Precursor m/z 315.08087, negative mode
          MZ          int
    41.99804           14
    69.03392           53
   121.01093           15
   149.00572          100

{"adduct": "[M-H]-", "neutral_mass": "316.0882", "formula": "C16H16N2O3S", "fragments": "69.03392 C4H5O-; 41.99804 CNO-", "groups": "amide; furan; thiophene", "smiles": "Cc1noc(C)c1CC(=O)NCc1cc(-c2ccco2)cs1", "instrument": "Orbitrap ID-X", "collision_energy": "60% (normalized)"}
